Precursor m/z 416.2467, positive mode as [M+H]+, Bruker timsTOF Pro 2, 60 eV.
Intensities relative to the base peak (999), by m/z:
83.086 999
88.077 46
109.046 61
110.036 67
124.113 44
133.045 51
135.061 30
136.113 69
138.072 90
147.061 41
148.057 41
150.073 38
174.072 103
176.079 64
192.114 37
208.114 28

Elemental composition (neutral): C22H30FN5O2. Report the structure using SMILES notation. Cc1c(C(=O)NCC(c2cccc(F)c2)N2CCOCC2)nnn1CC1CCCC1.
